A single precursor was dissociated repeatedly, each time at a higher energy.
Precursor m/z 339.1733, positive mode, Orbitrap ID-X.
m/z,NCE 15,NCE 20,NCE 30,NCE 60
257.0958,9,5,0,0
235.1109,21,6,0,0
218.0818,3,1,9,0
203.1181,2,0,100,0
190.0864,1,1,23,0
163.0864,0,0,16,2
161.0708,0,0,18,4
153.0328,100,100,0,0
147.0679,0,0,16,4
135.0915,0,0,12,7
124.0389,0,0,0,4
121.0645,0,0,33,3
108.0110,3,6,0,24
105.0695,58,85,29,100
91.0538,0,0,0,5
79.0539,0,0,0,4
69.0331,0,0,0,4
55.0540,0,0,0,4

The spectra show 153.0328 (C3H9N2O3S+) as the strongest signal at low energy, with 105.0695 (C8H9+) taking its place at high energy.
What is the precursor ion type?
[M+H]+
Peak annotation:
235.1109 C9H19N2O3S+; 203.1181 C12H15N2O+; 153.0328 C3H9N2O3S+; 147.0679 C9H9NO+; 135.0915 C8H11N2+; 121.0645 C8H9O+; 108.0110 C2H6NO2S+; 105.0695 C8H9+
State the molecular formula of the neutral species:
C17H26N2O3S
Please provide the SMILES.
CC(NC(=O)CN(C1CCCCC1)S(C)(=O)=O)c1ccccc1
